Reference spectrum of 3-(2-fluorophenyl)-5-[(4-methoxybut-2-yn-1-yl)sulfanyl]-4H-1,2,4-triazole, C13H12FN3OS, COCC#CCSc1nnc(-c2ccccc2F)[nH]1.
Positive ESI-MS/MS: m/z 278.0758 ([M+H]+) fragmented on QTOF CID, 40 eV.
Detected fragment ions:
MAJOR: 122.041, 196.034, 195.027, 98.007, 95.030
MODERATE: 125.017, 133.045, 162.047
